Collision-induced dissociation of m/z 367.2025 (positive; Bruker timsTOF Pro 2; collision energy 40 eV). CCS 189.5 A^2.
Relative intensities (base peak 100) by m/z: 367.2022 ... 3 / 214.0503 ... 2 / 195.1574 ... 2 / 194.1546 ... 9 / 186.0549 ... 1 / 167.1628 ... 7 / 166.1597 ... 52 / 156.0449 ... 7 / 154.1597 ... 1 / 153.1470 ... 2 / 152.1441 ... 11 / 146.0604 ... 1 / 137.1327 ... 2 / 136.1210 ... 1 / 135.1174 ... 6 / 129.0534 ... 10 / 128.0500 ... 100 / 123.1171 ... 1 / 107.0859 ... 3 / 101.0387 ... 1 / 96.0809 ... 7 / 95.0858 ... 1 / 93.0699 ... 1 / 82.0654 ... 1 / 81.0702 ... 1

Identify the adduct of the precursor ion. [M+H]+. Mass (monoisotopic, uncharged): 366.1943. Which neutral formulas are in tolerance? C22H26N2O3 (+2.4 ppm), C12H24F6N6 (-3.9 ppm), C17H32FO5P (-5.2 ppm), C19H27F5O (-8.1 ppm), C16H31FN2O4S (-9.9 ppm); 50 CHNOPSFCl formulas within 10 ppm. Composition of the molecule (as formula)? C22H26N2O3. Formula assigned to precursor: C22H27N2O3+. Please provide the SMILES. CC1(C)CC2CC(C)(CN2C(=O)COC(=O)c2ccc3ccccc3n2)C1.
